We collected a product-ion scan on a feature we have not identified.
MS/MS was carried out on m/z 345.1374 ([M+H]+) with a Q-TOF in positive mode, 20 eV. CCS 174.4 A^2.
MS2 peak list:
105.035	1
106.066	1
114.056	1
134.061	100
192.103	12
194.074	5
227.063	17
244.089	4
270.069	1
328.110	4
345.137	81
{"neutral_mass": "344.1292", "formula": "C19H21ClN2O2", "rdbe": "10", "smiles": "CC1COC(c2ccccc2Cl)CN1C(=O)c1ccc(CN)cc1"}
